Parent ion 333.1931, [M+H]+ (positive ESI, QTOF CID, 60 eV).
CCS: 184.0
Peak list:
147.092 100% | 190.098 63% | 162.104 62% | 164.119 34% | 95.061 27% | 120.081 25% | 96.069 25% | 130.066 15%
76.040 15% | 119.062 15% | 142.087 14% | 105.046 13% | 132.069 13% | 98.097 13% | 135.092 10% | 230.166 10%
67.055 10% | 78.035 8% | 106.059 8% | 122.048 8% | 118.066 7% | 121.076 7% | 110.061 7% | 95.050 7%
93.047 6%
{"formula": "C17H24N4O3", "smiles": "COC(=O)NC1(C(=O)Nc2ccc(N3CCCC3)cn2)CCCC1"}
